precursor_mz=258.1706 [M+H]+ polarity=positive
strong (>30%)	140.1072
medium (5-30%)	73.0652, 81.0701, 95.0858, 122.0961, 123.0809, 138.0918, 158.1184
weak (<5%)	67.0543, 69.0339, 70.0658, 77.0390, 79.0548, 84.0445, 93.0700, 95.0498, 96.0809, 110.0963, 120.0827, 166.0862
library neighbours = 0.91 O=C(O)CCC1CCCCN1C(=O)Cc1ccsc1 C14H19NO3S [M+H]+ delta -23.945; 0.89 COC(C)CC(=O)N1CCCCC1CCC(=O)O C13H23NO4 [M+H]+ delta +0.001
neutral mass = 257.1627
formula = C13H23NO4
fragments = 140.1072 C8H14NO+; 138.0918 C8H12NO+; 95.0858 C7H11+; 81.0701 C6H9+; 73.0652 C4H9O+
smiles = C1CCC(CCC(=O)O)N(C(=O)C(CC)OC)C1
instrument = Bruker timsTOF Pro 2
collision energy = 40 eV
ccs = 153.5
